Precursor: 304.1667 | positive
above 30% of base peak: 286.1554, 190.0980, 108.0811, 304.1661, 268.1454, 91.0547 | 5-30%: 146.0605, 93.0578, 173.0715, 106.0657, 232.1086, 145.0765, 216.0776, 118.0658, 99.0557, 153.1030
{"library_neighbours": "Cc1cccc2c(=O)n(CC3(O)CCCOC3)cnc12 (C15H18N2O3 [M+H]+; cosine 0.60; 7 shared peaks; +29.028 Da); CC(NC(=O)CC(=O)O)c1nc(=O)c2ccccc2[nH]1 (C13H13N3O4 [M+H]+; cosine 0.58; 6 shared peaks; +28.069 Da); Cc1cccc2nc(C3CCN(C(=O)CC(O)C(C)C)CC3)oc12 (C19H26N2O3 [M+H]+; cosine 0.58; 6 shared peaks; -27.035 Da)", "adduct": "[M+H]+", "formula": "C16H21N3O3", "smiles": "Cc1ccc(NC(=O)Cc2noc(CC(O)C(C)C)n2)cc1", "name": "2-[5-(2-hydroxy-3-methylbutyl)-1,2,4-oxadiazol-3-yl]-N-(4-methylphenyl)acetamide", "instrument": "Bruker timsTOF Pro 2", "collision_energy": "20/40/60 eV combined", "ccs": "178.1"}
